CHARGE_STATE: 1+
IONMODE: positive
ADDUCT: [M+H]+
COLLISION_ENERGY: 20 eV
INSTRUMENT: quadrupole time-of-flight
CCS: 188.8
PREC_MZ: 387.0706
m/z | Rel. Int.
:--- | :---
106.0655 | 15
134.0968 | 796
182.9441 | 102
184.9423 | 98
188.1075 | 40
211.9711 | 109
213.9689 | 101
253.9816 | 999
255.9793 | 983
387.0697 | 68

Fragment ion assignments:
253.9816 C10H9BrNO2+, 211.9711 C8H7BrNO+, 188.1075 C12H14NO+, 182.9441 C7H4BrO+, 134.0968 C9H12N+
Name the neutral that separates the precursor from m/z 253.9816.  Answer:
C9H11N
Deduce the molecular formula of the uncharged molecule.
C19H19BrN2O2
What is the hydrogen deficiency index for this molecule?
11
Which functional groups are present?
amide; benzene ring; aryl bromide
Write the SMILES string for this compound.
O=C(NCCC(=O)N1CCCc2ccccc21)c1ccc(Br)cc1
